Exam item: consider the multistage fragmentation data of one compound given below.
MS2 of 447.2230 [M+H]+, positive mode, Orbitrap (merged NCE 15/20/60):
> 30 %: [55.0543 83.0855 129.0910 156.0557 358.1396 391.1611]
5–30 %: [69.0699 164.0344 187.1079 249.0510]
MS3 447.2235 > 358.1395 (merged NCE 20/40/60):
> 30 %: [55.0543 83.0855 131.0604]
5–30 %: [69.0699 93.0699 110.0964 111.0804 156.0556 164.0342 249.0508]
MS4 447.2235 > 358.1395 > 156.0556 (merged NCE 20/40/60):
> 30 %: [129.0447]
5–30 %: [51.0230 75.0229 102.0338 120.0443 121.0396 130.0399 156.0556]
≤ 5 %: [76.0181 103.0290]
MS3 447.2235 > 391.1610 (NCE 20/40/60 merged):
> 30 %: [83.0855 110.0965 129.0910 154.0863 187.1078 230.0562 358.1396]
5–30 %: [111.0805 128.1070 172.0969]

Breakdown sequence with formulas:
C22H31N4O6+ -(C4H11NO)-> C18H20N3O5+ -(C9H14O5)-> C9H6N3+
C22H31N4O6+ -(C4H8)-> C18H23N4O6+
Neutral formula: C22H30N4O6. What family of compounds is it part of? Benzene and substituted derivatives / Phenylcarbamic acid esters. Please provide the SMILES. CC(C)(C)OC(=O)Nc1ccc(-c2cc(C(=O)NCCCCCCC(=O)NO)no2)cc1.
